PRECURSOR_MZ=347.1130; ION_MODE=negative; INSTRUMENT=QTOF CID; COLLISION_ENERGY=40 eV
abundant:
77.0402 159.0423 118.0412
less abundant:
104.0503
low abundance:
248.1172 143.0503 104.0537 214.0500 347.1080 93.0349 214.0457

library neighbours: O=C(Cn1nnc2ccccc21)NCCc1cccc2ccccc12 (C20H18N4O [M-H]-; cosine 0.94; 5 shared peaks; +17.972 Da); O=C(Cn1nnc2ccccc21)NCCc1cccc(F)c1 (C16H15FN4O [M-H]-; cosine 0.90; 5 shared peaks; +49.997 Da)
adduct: [M-H]-
candidate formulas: C17H15F3N4O (+1.4 ppm), C9H22FN4O7P (-2.1 ppm), C12H26Cl2N2O5 (-4.6 ppm), C18H24Cl2F2 (-5.8 ppm); 91 CHNOPSFCl formulas within 10 ppm
formula: C17H15F3N4O
fragments: 159.0423 C8H6F3-, 118.0412 C6H4N3-, 77.0402 C6H5-
smiles: O=C(Cn1nnc2ccccc21)NCCc1ccc(C(F)(F)F)cc1
name: 2-(1H-1,2,3-benzotriazol-1-yl)-N-{2-[4-(trifluoromethyl)phenyl]ethyl}acetamide
